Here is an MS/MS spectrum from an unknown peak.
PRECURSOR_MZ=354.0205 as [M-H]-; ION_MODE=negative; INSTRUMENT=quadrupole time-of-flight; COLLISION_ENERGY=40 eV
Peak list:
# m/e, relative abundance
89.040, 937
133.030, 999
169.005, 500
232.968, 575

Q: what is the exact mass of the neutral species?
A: 355.0281
Q: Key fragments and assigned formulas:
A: 232.968 C8H6ClO4S-, 169.005 C8H6ClO2-, 133.030 C8H5O2-, 89.040 C7H5-
Q: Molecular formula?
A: C15H14ClNO5S
Q: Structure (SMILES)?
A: Cc1cc(C(=O)O)cc(S(=O)(=O)N(C)c2ccc(O)cc2)c1Cl
